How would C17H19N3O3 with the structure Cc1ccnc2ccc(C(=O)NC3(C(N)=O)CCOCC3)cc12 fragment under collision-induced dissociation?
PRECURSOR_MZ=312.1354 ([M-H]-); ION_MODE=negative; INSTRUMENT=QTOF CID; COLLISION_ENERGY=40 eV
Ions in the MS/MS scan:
peaks = {142.066: 100, 144.081: 3, 156.081: 4, 169.062: 16, 184.077: 14, 185.073: 9, 198.094: 2, 237.103: 13, 239.121: 3, 269.130: 19, 294.126: 10, 312.134: 4}
Ion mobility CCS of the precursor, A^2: 178.1
